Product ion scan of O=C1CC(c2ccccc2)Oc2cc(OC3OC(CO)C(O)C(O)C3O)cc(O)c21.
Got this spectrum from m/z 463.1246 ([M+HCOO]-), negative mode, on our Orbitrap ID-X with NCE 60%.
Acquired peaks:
MZ,Int.
44.998,72
83.013,21
107.013,25
145.065,27
151.003,98
164.011,24
171.044,25
187.075,23
211.075,66
213.055,91
255.065,999
